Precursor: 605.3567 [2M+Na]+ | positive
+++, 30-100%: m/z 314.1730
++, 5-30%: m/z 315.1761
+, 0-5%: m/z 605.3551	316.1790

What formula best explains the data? C17H25NO3
Which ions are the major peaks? 314.1730 C17H25NNaO3+
MS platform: Bruker timsTOF Pro 2
Which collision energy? 20 eV
CCS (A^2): 249.3
